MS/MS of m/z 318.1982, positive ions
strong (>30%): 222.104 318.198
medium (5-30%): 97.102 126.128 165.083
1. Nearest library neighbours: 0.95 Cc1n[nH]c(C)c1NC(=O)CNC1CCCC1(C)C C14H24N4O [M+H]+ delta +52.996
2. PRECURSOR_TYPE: [M+H]+
3. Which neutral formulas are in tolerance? C15H25F2N3O2 (-1.8 ppm), C18H24FN3O (+1.8 ppm), C8H22F3N9O (+3.1 ppm), C18H27N3S (-5.2 ppm); 16 CHNOPSFCl formulas within 10 ppm
4. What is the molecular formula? C18H24FN3O
5. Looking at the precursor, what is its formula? C18H25FN3O+
6. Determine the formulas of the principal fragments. 222.104 C11H13FN3O+; 165.083 C9H10FN2+; 126.128 C8H16N+; 97.102 C7H13+
7. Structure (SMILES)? CC1CCCCC1NCC(=O)N(C)Cc1cc(C#N)ccc1F
8. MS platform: Bruker timsTOF Pro 2
9. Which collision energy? 20 eV
10. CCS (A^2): 182.1
